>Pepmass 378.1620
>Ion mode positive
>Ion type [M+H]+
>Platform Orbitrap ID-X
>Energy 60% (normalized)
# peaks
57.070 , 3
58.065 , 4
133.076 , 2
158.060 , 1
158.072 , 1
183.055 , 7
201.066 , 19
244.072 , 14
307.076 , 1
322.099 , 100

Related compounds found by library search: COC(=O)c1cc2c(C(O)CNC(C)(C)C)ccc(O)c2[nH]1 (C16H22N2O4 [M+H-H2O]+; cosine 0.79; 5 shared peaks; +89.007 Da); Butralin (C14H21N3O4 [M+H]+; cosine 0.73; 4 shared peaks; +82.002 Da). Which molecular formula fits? C22H20FN3O2. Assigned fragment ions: 322.099 C18H13FN3O2+, 57.070 C4H9+. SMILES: CC(C)Cn1c(-c2ccc(F)cc2)nc2c(c(=O)c3ccccc3n2C)c1=O.
